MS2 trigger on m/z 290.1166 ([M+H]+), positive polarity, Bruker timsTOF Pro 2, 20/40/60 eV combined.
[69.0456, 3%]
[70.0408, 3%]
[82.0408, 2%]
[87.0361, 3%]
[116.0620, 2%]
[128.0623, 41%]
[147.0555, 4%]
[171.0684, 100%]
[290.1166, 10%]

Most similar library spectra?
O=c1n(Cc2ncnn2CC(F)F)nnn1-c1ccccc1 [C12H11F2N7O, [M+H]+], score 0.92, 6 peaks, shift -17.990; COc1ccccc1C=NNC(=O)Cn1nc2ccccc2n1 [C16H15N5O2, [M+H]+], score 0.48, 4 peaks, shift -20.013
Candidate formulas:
C9H21F2N3OS2 (-0.3 ppm), C12H12FN7O (+2.0 ppm), C11H16FN3O5 (+6.7 ppm), C7H21ClN5O3P (+7.9 ppm); 34 CHNOPSFCl formulas within 10 ppm
Empirical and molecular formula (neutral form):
C12H12FN7O
Inferred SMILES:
O=c1n(Cc2ncnn2CCF)nnn1-c1ccccc1
